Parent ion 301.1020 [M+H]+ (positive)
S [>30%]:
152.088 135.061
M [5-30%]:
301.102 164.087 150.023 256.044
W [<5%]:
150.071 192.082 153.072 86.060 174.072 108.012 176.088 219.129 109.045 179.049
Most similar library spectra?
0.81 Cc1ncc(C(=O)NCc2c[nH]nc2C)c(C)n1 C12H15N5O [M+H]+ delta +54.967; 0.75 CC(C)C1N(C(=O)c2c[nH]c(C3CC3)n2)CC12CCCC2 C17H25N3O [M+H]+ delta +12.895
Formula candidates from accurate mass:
C13H14F6O (-0.5 ppm), C13H17FN2O3S (+1.1 ppm), C14H18FO4P (+6.8 ppm), C11H14F2N6S (-7.2 ppm); 48 CHNOPSFCl formulas within 10 ppm
Elemental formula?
C13H17FN2O3S
Which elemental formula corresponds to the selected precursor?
C13H18FN2O3S+
Peak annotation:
256.044 C11H11FNO3S+, 192.082 C11H11FNO+, 164.087 C10H11FN+, 152.088 C9H11FN+, 150.071 C9H9FN+, 150.023 C4H8NO3S+, 135.061 C9H8F+
Functional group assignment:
amide, sulfonamide, benzene ring, aryl fluoride
Output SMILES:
CN(C)S(=O)(=O)CC(=O)NC1CC1c1cccc(F)c1
MS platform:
Bruker timsTOF Pro 2
Collision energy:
20 eV
Collision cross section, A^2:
165.1
